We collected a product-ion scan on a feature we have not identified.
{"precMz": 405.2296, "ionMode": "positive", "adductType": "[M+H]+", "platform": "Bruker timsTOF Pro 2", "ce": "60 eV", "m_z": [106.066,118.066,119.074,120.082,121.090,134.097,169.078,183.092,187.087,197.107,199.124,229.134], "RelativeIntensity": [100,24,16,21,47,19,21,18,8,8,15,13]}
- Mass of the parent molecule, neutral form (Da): 404.2212
- What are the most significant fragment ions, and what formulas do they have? 121.090 C8H11N+; 118.066 C8H8N+; 106.066 C7H8N+
- What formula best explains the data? C24H28N4O2
- Structural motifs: amide, benzene ring, pyridine, pyrazole
- SMILES: Cc1ccccc1-n1nccc1C1OCCC1C(=O)NCC(C)(C)c1ccncc1
